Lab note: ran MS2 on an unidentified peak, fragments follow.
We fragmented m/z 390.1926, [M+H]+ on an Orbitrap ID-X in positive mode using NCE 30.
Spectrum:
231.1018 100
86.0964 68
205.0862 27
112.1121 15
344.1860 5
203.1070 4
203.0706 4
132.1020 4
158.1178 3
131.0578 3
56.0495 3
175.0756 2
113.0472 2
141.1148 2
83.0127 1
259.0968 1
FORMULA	C21H27NO6
SMILES	CCc1cc(=O)oc2c(C)c(OC(C)C(=O)NC(CC(C)C)C(=O)O)ccc12
NAME	EiM07-16861
